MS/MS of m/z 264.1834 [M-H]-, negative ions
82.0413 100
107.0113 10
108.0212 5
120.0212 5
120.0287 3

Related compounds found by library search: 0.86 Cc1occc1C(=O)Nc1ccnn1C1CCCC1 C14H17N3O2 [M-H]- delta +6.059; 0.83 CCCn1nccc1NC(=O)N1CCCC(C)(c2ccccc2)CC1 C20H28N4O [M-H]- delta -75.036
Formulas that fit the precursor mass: C13H23N5O (+1.6 ppm), C11H28N3O2P (-4.7 ppm), C12H28ClN3O (-5.3 ppm), C12H27NO5 (+6.6 ppm); 5 CHNOPSFCl formulas within 10 ppm
What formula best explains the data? C13H23N5O
Any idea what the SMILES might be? CCCn1nccc1NC(=O)N1CCN(C)CC1C
Which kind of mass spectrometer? Bruker timsTOF Pro 2
CE: 60 eV
Collision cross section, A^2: 168.0
